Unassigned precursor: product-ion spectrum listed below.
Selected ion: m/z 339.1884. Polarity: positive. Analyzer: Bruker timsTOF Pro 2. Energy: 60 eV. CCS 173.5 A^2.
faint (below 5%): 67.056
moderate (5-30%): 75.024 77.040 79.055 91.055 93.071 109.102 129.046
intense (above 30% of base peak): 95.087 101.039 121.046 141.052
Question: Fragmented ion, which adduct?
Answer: [M+H]+
Question: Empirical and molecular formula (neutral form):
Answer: C18H24F2N2O2
Question: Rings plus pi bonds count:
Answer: 7
Question: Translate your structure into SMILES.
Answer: O=C(NCCc1cc(F)ccc1F)NC1CCCC12CCOCC2
Question: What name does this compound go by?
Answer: 1-[2-(2,5-difluorophenyl)ethyl]-3-{8-oxaspiro[4.5]decan-1-yl}urea
